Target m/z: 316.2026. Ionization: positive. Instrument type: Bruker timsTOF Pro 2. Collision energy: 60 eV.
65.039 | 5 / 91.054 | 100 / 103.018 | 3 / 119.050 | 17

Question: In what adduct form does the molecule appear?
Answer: [M+H]+
Question: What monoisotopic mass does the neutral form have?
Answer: 315.1947
Question: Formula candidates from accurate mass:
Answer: C10H27ClFN7O (+1.1 ppm), C18H25N3O2 (+2.1 ppm), C15H29ClF3N (+4.0 ppm), C11H22FN9O (+6.9 ppm), C13H23F2N7 (-9.4 ppm); 18 CHNOPSFCl formulas within 10 ppm
Question: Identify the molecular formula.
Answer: C18H25N3O2
Question: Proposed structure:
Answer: Cc1ccccc1C(=O)N1CCN2C(=O)N(CC(C)C)CC2C1
